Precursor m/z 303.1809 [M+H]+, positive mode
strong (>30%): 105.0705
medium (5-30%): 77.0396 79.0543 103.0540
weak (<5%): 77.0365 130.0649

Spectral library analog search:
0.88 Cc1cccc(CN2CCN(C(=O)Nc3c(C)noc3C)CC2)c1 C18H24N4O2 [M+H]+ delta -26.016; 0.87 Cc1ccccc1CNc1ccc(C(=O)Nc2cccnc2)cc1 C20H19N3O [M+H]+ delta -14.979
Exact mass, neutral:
302.1743
Provide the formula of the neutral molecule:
C16H22N4O2
Rings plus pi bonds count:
8
Resolved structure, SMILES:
CCC(Cc1ccc(C)cc1)NC(=O)NCc1noc(C)n1
Compound:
3-[(5-methyl-1,2,4-oxadiazol-3-yl)methyl]-1-[1-(4-methylphenyl)butan-2-yl]urea
Which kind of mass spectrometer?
Bruker timsTOF Pro 2
Energy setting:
60 eV
Collision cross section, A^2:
252.8
